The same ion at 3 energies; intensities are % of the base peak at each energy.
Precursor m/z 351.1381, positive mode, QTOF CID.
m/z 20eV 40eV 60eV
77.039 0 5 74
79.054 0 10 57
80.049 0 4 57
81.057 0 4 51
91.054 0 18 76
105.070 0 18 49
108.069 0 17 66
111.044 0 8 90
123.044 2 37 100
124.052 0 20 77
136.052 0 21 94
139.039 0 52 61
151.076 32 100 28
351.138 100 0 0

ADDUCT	[M+H]+
FRAGMENTS	151.076 C9H11O2+; 108.069 C6H8N2+; 105.070 C8H9+; 80.049 C5H6N+; 77.039 C6H5+
FORMULA	C17H22N2O4S
SMILES	c1(C)cccc(NS(=O)(=O)c2cc(OCC)c(C)cc2OCC)n1
